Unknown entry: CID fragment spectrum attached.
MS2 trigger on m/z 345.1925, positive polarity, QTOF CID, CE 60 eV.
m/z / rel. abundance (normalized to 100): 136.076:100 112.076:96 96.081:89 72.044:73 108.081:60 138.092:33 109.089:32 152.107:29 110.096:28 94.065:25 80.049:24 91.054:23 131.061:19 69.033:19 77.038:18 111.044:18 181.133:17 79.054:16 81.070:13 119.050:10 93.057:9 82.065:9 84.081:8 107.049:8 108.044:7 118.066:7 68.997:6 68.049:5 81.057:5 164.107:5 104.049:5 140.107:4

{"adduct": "[M+H]+", "precursor_ion": "C18H25N4O3+", "fragments": "152.107 C9H14NO+; 138.092 C8H12NO+; 136.076 C8H10NO+; 112.076 C6H10NO+; 109.089 C7H11N+; 108.081 C7H10N+; 96.081 C6H10N+; 72.044 C3H6NO+", "formula": "C18H24N4O3", "rdbe": "9", "groups": "amide, alcohol, tertiary amine, benzene ring, piperidine", "name": "2-{3-hydroxy-1-[(3-phenyl-1,2,4-oxadiazol-5-yl)methyl]piperidin-3-yl}-N,N-dimethylacetamide", "smiles": "CN(C)C(=O)CC1(O)CCCN(Cc2nc(-c3ccccc3)no2)C1"}
